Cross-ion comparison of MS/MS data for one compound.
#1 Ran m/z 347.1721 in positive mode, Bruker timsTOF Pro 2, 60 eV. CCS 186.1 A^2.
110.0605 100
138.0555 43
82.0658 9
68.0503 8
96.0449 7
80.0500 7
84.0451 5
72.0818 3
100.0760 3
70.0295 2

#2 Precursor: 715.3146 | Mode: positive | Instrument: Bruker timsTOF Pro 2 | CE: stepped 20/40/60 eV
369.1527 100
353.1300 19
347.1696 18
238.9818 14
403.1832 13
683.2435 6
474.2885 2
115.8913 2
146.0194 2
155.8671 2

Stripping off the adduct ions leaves 346.1648 from 347.1721 as [M+H]+; 346.1627 from 715.3146 as [2M+Na]+.
Elemental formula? C17H22N4O4
Top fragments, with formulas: from the [2M+Na]+ precursor, 369.1527 C17H22N4NaO4+
Translate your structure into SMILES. O=C(CCc1cc(C)on1)N1CC(C)OC(c2nc(C3CC3)no2)C1
